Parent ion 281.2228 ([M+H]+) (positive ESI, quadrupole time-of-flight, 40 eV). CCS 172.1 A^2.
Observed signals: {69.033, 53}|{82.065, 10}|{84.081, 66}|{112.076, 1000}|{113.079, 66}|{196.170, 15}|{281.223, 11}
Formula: C16H28N2O2
Groups: lactam; tertiary amine; morpholine
Smiles: O=C1CCCN1CCN1CCOC(C2CCCCC2)C1
Name: 1-[2-(2-cyclohexylmorpholin-4-yl)ethyl]pyrrolidin-2-one
